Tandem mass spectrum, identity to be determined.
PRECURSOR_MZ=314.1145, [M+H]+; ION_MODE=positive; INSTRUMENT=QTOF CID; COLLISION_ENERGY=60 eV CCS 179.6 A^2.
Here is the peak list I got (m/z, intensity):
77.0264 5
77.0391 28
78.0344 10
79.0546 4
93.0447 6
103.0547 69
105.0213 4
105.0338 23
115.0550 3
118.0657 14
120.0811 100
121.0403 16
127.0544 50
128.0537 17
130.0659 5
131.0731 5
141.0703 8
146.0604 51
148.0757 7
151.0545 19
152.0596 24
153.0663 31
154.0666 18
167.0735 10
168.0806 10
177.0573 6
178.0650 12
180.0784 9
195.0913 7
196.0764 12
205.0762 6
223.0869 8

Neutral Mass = 313.1063
Precursor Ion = C16H16N3O4+
Fragments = 180.0784 C8H10N3O2+, 146.0604 C9H8NO+, 121.0403 C6H5N2O+, 120.0811 C8H10N+, 118.0657 C8H8N+, 103.0547 C8H7+, 78.0344 C5H4N+, 77.0391 C6H5+
Diagnostic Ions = 77.0391 = phenyl
Formula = C16H15N3O4
Rdbe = 11
Groups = carboxylic acid, amide, benzene ring, pyridine
Name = 5-[(1-carbamoyl-1-phenylethyl)carbamoyl]pyridine-2-carboxylic acid
Smiles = CC(NC(=O)c1ccc(C(=O)O)nc1)(C(N)=O)c1ccccc1
